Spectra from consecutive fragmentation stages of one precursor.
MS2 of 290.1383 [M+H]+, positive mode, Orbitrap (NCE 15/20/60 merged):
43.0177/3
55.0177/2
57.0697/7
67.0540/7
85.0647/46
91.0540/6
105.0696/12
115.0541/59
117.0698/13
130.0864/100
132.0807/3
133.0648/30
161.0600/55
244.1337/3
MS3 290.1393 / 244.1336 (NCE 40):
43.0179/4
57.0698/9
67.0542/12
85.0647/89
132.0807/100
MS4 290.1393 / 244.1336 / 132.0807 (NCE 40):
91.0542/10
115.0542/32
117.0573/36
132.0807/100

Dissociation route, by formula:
C16H20NO4+, minus CH2O2 gives C15H18NO2+, minus C6H8O2 gives C9H10N+
formula	C16H19NO4
smiles	O=C(NC1(C(=O)O)CCc2ccccc21)C1CCCCO1
